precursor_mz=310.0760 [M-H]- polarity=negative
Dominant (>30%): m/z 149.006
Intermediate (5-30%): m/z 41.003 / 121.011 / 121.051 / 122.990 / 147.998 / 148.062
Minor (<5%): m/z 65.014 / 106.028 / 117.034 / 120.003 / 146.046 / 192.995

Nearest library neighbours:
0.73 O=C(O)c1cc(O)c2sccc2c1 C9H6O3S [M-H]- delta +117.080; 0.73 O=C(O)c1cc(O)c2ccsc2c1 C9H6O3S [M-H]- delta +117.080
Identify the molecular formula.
C15H13N5OS
What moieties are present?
furan, thiophene, pyrazole, pyrimidine
Compound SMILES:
Cn1ncc2c(NCc3cc(-c4ccoc4)cs3)ncnc21
Instrument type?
Orbitrap ID-X
CE:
NCE 60
